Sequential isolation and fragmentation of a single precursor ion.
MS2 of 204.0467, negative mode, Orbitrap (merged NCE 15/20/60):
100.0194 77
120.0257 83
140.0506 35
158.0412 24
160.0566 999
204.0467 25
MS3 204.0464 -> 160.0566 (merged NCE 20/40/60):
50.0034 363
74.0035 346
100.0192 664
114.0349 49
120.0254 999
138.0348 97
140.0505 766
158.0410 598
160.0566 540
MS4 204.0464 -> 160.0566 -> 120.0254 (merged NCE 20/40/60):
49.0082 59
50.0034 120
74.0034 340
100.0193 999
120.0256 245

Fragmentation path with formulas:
C11H7FNO2- -(CO2)-> C10H7FN- -(C3H4)-> C7H3FN-
ADDUCT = [M-H]-
FORMULA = C11H8FNO2
SMILES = N#Cc1cc(F)cc(C2(C(=O)O)CC2)c1
